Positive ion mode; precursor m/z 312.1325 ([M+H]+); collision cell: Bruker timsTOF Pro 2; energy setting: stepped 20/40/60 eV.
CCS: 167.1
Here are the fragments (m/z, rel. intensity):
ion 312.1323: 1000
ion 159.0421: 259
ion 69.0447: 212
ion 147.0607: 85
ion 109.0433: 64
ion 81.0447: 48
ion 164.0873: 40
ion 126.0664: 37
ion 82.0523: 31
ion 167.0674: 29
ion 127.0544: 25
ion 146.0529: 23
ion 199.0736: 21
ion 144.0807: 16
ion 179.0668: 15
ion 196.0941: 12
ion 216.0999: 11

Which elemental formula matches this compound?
C15H16F3N3O
Structural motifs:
amide; benzene ring; imidazole; trifluoromethyl
Elucidated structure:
CC(Cc1ccccc1C(F)(F)F)NC(=O)Cn1ccnc1
